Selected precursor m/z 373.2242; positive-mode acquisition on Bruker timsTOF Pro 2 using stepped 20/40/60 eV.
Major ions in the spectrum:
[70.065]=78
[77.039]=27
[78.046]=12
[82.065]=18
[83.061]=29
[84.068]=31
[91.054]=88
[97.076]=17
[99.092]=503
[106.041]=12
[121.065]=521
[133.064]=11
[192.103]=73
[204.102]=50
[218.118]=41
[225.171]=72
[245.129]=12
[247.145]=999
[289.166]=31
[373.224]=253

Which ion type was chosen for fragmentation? [M+H]+. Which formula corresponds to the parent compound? C20H28N4O3. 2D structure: COc1cccc(CC(=O)N2CCN(Cc3noc(CC(C)C)n3)CC2)c1.
